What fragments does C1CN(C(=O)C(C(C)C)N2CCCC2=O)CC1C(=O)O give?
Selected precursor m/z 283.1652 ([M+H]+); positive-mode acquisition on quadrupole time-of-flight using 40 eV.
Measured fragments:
ions = {69.0331: 2, 72.0817: 3, 86.0603: 14, 98.0604: 8, 140.1075: 100}
Ion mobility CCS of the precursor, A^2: 161.5
